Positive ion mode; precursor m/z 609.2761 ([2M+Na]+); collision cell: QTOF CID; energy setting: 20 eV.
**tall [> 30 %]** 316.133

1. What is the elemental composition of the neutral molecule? C16H20FNO3
